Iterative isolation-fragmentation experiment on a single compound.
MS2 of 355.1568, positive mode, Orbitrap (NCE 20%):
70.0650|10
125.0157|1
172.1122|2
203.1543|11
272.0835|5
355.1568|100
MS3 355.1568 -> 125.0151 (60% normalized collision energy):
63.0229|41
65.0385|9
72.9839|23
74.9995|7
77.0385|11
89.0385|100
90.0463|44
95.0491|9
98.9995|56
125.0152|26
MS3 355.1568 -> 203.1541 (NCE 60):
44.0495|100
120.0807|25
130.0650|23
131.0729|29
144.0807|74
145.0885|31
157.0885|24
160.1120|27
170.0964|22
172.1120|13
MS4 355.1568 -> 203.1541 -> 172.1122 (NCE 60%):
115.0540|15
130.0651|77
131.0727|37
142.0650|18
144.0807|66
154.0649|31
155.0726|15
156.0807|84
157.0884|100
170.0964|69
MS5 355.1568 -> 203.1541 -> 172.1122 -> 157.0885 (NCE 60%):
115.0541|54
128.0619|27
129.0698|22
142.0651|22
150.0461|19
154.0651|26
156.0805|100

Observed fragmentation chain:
C21H24ClN2O+ -(C14H18N2O)-> C7H6Cl+
C21H24ClN2O+ -(C8H5ClO)-> C13H19N2+ -(CH5N)-> C12H14N+ -(CH3)-> C11H11N+
{"adduct": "[M+H]+", "formula": "C21H23ClN2O", "smiles": "c1(CC(=O)N2c3ccc(C)cc3C3CN(C)CCC32)ccc(Cl)cc1"}
